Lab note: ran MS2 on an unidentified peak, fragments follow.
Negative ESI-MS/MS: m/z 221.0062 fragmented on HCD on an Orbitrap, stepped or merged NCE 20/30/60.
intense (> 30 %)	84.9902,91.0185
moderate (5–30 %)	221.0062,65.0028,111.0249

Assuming [M-H]-, what neutral mass results? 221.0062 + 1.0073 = 222.0135 Da.
10 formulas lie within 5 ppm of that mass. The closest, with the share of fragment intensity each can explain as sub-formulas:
C4H10ClF2N2O2P -0.8 ppm, 60%
C14H6OS -2.1 ppm, 40%
C8H5F3O4 -2.3 ppm, 100%
Given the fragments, C8H5F3O4 is the most plausible formula (-2.3 ppm; RDBE 5).
Sub-formulas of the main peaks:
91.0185 C6H3O-, loss of C2HF3O3
84.9902 CF3O-, loss of C7H4O3
Likely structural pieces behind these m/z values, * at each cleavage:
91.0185 *c1cccc(O)c1*
84.9902 *OC(F)(F)F
Identified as 3-hydroxy-2-(trifluoromethoxy)benzoic acid (C8H5F3O4); SMILES: O=C(O)c1cccc(O)c1OC(F)(F)F
